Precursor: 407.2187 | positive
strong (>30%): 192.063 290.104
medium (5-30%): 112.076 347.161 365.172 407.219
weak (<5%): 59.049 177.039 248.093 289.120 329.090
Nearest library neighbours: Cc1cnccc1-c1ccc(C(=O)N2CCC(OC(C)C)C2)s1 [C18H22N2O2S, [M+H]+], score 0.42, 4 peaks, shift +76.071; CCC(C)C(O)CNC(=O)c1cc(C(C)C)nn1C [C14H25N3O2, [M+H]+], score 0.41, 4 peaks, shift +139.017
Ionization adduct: [M+H]+
What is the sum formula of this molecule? C22H26N6O2
Detected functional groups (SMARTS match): amide, benzene ring, pyrazole
Putative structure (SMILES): n1c(-c2ccccc2)cc2c3nnc(CCC(=O)NCCCOC(C)C)n3ccn12
Molecule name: N-(3-isopropoxypropyl)-3-(9-phenylpyrazolo[1,5-a][1,2,4]triazolo[3,4-c]pyrazin-3-yl)propanamide
Which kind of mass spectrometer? Orbitrap ID-X
CE: NCE 30%
